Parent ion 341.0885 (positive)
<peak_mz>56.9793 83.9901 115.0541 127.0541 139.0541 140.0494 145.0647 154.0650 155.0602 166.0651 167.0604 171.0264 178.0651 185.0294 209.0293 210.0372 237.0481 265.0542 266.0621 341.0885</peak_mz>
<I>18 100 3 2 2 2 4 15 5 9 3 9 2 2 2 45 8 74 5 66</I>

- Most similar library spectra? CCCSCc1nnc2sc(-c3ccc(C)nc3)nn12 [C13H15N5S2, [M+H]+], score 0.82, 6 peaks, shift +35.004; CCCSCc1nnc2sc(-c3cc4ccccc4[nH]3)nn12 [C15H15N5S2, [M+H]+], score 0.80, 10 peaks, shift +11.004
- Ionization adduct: [M+H]+
- State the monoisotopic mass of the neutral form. 340.0816
- Give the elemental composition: C17H16N4S2
- Which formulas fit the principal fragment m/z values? 266.0621 C14H10N4S+; 265.0542 C14H9N4S+; 56.9793 C2HS+
- How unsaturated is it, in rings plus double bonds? 12
- Output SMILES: c1(CSCCC)nnc2sc(-c3cccc4ccccc34)nn12
- Instrument: Orbitrap ID-X, MSn scans merged into one pseudo-MS2
- Which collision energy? merged NCE 20/30/40/60
